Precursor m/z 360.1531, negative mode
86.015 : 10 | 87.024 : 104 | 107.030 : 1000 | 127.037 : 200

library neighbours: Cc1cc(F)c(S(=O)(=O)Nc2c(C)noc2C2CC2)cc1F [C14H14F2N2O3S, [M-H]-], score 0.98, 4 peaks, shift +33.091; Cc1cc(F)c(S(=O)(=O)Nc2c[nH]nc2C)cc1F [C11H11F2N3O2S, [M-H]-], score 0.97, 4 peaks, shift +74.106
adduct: [M-H]-
neutral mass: 361.1602
formula: C19H21F2N3O2
fragments: 127.037 C7H5F2-, 107.030 C7H4F-, 87.024 C7H3-
rdbe: 10
smiles: Cc1ccc(F)c(C(=O)NC2CCOC2c2ccnn2CC2CC2)c1F
name: rac-N-[(2R,3R)-2-[1-(cyclopropylmethyl)-1H-pyrazol-5-yl]oxolan-3-yl]-2,6-difluoro-3-methylbenzamide
instrument: Bruker timsTOF Pro 2
collision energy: 60 eV
ccs: 186.5
